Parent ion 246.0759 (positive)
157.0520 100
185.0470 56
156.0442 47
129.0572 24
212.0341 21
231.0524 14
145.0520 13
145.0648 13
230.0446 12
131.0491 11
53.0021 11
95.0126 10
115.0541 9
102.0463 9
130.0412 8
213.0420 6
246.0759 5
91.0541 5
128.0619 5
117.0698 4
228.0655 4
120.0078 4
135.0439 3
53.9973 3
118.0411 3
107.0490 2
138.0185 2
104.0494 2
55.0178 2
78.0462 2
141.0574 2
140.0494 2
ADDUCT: [M+H]+
FORMULA: C13H11NO4
FRAGMENTS: 231.0524 C12H9NO4+, 230.0446 C12H8NO4+, 213.0420 C12H7NO3+, 212.0341 C12H6NO3+, 185.0470 C11H7NO2+, 157.0520 C10H7NO+, 156.0442 C10H6NO+, 91.0541 C7H7+
NEUTRAL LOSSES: CH3 (a methyl radical) to 231.0524
SMILES: COc1ccccc1-c1ccc(C(=O)O)c(=O)[nH]1
NAME: 6-(2-methoxyphenyl)-2-oxo-1,2-dihydropyridine-3-carboxylic acid
INSTRUMENT: Orbitrap ID-X
COLLISION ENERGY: NCE 60%
